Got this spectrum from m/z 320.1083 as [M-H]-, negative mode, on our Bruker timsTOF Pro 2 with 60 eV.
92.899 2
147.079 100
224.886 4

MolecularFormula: C15H19N3O3S
Calculate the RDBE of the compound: 8
Connectivity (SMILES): Cc1n[nH]c(C)c1NS(=O)(=O)c1ccc2c(c1)CC(C)(C)O2
